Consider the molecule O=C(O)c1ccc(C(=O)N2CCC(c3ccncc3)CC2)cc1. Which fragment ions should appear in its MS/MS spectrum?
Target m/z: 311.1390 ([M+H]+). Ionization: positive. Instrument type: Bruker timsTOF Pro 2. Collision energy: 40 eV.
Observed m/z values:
strong (>30%): 120.0814 [C8H10N+] 149.0240 [C8H5O3+]
medium (5-30%): 311.1407 [C18H19N2O3+] 146.0973 [C10H12N+] 121.0293 [C7H5O2+] 80.0504 [C5H6N+] 293.1303 [C18H17N2O2+] 132.0816 [C9H10N+] 118.0660 [C8H8N+]
weak (<5%): 144.0818 [C10H10N+] 162.1152 [C10H14N2+] 161.1079 [C10H13N2+] 131.0738 [C9H9N+] 130.0663 [C9H8N+] 107.0737 [C7H9N+] 268.0978 [C16H14NO3+]
